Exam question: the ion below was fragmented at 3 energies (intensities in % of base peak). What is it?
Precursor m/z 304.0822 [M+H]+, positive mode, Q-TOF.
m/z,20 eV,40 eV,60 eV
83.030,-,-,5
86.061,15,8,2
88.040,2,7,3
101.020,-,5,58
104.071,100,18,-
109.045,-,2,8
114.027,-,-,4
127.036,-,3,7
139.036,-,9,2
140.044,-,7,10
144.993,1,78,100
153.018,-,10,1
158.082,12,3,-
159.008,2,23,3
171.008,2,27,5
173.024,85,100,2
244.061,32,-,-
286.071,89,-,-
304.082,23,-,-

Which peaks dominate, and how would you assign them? 286.071 C13H14F2NO2S+; 244.061 C11H12F2NOS+; 158.082 C7H12NO3+; 104.071 C4H10NO2+; 86.061 C4H8NO+
Proposed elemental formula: C13H15F2NO3S
Compound: 3-{3-[(2,5-difluorophenyl)sulfanyl]-N-methylpropanamido}propanoic acid
Propose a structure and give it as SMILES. CN(CCC(=O)O)C(=O)CCSc1cc(F)ccc1F
